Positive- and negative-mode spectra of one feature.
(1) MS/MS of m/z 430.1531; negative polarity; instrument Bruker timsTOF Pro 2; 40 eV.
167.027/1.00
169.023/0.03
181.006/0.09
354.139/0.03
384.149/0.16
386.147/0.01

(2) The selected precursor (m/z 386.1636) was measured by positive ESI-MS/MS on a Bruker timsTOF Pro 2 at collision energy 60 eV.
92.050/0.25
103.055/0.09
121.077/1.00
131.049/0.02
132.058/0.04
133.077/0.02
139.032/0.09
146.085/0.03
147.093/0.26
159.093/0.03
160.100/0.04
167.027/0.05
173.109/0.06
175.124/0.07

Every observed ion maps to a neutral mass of 385.1549 from 430.1531 as [M+HCOO]-; 385.1563 from 386.1636 as [M+H]+.
Formula	C21H24ClN3O2
Fragments	from the [M+H]+ precursor, 167.027 C9H8ClO+, 139.032 C8H8Cl+, 121.077 C7H9N2+, 103.055 C8H7+, 92.050 C6H6N+
Name	6-chloro-N-[1-(5-methylpyridin-2-yl)piperidin-4-yl]-3,4-dihydro-2H-1-benzopyran-3-carboxamide
Smiles	Cc1ccc(N2CCC(NC(=O)C3COc4ccc(Cl)cc4C3)CC2)nc1
